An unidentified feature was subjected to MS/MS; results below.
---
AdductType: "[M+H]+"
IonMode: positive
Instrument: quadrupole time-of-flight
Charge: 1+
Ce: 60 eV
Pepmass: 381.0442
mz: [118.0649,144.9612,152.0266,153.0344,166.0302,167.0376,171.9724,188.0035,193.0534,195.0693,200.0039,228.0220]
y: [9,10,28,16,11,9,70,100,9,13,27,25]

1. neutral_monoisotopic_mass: 380.0364
2. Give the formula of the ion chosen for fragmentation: C14H19Cl2N2O4S+
3. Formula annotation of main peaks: 200.0039 C9H8Cl2N+; 188.0035 C8H8Cl2N+; 171.9724 C7H4Cl2N+; 152.0266 C8H7ClN+; 144.9612 C6H3Cl2+
4. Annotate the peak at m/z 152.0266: C8H7ClN+
5. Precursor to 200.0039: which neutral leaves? C5H11NO4S
6. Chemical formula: C14H18Cl2N2O4S
7. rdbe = 6
8. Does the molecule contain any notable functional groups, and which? carboxylic acid, sulfone, tertiary amine, aniline nitrogen, benzene ring, piperazine, aryl chloride
9. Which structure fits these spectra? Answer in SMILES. O=C(O)CS(=O)(=O)CCN1CCN(c2cc(Cl)ccc2Cl)CC1
10. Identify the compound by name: 2-{2-[4-(2,5-dichlorophenyl)piperazin-1-yl]ethanesulfonyl}acetic acid
